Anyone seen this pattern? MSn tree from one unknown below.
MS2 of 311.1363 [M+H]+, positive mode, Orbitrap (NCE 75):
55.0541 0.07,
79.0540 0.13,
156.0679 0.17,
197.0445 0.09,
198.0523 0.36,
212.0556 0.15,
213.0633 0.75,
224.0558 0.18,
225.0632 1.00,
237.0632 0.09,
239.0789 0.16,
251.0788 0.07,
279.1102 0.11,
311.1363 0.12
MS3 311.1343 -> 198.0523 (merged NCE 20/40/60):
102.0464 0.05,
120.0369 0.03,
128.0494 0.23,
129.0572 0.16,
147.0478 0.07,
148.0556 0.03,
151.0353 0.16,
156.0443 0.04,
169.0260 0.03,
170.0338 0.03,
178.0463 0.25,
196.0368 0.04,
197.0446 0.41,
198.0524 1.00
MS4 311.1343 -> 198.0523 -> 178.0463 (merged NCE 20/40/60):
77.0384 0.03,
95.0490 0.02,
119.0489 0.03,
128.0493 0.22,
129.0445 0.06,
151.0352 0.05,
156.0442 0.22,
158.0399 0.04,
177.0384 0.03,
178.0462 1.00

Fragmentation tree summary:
C16H18F3N2O+ -(C6H11NO)-> C10H7F3N+ -(FH)-> C10H6F2N+
- What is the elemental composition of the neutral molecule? C16H17F3N2O
- Candidate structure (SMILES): OCC1CCCN(c2ccnc3cc(C(F)(F)F)ccc23)C1
- Name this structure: {1-[7-(trifluoromethyl)quinolin-4-yl]piperidin-3-yl}methanol
